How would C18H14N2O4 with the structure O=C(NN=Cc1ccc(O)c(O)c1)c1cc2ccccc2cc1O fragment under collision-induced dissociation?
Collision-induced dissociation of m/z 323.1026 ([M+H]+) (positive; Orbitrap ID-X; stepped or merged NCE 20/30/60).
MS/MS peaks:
High (30-100%)	171.044 [C11H7O2+] / 115.054 [C9H7+] / 323.103 [C18H15N2O4+] / 136.039 [C7H6NO2+]
Mid (5-30%)	153.066 [C7H9N2O2+] / 137.035 / 81.033 [C5H5O+] / 161.060
Low (0-5%)	179.045 [C8H7N2O3+] / 170.060 [C11H8NO+] / 127.039 / 108.044 [C6H6NO+] / 43.029 [CH3N2+] / 109.028 [C6H5O2+] / 124.052 / 123.044
